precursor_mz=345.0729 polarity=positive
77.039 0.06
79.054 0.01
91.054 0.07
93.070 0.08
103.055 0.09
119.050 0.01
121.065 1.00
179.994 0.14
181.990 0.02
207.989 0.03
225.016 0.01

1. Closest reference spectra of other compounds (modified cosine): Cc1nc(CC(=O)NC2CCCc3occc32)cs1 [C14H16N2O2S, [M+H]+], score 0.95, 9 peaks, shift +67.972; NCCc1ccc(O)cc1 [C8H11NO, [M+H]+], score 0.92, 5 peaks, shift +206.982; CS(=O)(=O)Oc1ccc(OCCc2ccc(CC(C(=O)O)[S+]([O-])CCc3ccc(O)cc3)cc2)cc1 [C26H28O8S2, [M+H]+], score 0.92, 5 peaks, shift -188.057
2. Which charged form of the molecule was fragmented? [M+H]+
3. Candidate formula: C17H16N2O2S2
4. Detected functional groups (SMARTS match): amide; furan; thiophene; thiazole
5. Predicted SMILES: O=C(Cc1csc(-c2ccsc2)n1)NC1CCCc2occc21
6. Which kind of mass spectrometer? Bruker timsTOF Pro 2
7. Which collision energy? 40 eV
8. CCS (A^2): 184.3
